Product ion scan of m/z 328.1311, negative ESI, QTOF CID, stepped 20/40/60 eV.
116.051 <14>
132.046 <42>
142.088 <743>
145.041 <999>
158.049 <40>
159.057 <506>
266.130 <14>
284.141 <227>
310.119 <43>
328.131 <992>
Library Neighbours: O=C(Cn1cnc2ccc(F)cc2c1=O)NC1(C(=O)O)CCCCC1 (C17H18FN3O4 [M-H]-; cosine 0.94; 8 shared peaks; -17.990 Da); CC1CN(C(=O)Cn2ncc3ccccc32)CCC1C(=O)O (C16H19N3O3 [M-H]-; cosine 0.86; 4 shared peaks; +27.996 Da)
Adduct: [M-H]-
Neutral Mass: 329.1376
Formula: C17H19N3O4
Fragments: 159.057 C9H7N2O-, 145.041 C8H5N2O-, 142.088 C7H12NO2-
Groups: carboxylic acid, amide, benzene ring, pyrimidine
Name: 1-[2-(4-oxo-3,4-dihydroquinazolin-3-yl)acetamido]cyclohexane-1-carboxylic acid
Smiles: O=C(Cn1cnc2ccccc2c1=O)NC1(C(=O)O)CCCCC1
